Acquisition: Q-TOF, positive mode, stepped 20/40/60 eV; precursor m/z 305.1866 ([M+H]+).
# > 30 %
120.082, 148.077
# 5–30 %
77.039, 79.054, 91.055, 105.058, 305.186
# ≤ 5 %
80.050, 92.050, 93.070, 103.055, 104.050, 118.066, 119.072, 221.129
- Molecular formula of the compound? C17H24N2O3
- Structure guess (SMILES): CN(C)c1cccc(C(=O)N2CCOC(C3CCCO3)C2)c1
